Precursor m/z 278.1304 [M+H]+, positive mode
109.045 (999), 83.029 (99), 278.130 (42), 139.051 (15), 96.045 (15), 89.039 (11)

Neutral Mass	277.1227
Candidate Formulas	C16H20ClNO (-0.8 ppm), C14H16FN3O2 (+1.7 ppm), C8H18F3N3O4 (-6.6 ppm); 17 CHNOPSFCl formulas within 10 ppm
Formula	C14H16FN3O2
Precursor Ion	C14H17FN3O2+
Fragments	109.045 C7H6F+
Diagnostic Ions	109.045 = fluorobenzyl
Groups	urea; benzene ring; aryl fluoride
Smiles	Cc1cc(CNC(=O)N(C)Cc2ccc(F)cc2)on1
Name	1-[(4-fluorophenyl)methyl]-1-methyl-3-[(3-methyl-1,2-oxazol-5-yl)methyl]urea
Instrument	Bruker timsTOF Pro 2
Collision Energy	20/40/60 eV combined
Ccs	162.1
